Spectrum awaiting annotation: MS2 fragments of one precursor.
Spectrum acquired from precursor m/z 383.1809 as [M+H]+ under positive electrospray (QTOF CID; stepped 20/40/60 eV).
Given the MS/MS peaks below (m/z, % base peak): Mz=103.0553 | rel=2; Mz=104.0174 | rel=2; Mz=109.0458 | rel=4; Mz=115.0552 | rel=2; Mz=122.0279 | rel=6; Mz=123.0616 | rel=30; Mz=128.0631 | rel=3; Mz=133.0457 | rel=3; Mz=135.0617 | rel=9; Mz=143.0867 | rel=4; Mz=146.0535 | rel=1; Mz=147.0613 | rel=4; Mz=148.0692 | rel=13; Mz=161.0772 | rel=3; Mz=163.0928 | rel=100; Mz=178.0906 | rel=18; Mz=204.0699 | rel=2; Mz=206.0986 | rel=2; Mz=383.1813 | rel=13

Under [M+H]+, neutral M equals 383.1809 - 1.0073 = 382.1736 Da.
Only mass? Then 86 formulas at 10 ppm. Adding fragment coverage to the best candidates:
C19H25ClF2N4 +0.1 ppm, 100%
C14H22F4N6O2 -1.1 ppm, 100%
C17H21F3N6O +1.9 ppm, 100%
C19H27FN2O3S +2.6 ppm, 100%
Equally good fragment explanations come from C19H27FN2O3S and C19H25ClF2N4. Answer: C19H27FN2O3S, with +2.6 ppm error and RDBE 7.
Working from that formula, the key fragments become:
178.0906 C7H16NO2S+, loss of C12H12FNO
163.0928 C11H12F+, loss of C8H16N2O3S
148.0692 C10H9F+, loss of C9H19N2O3S
135.0617 C9H8F+, loss of C10H20N2O3S
123.0616 C8H8F+, loss of C11H20N2O3S
Matched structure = N-[cyclopropyl(4-fluoro-3-methylphenyl)methyl]-7,7-dimethyl-1,1-dioxo-1lambda6,4-thiazepane-4-carboxamide, C19H27FN2O3S, Fc1ccc(C(NC(=O)N2CCC(C)(C)S(=O)(=O)CC2)C2CC2)cc1C
